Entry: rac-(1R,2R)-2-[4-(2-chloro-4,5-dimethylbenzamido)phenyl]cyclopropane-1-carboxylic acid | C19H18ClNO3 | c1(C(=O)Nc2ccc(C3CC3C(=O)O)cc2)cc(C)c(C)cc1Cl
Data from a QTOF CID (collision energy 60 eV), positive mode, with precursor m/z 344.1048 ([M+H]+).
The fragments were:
tall, above 30% of base peak: 77.0391 [C6H5+] / 103.0548 [C8H7+] / 104.0621 [C8H8+] / 139.0314 [C8H8Cl+] / 167.0264 [C9H8ClO+]
medium, 5-30%: 102.0467 [C8H6+]
short, below 5%: 79.0538 [C6H7+] / 130.0653 [C9H8N+]
